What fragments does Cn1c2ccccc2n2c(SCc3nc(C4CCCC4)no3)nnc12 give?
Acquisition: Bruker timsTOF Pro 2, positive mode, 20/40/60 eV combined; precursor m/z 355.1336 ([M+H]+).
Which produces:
strong (>30%): 175.0335 245.0502 355.1343
medium (5-30%): 119.0615 131.0613 146.0723 160.0099 189.0369 203.0397 204.0471
weak (<5%): 104.0503 118.0537 129.0456 134.0067 217.0551 287.0720
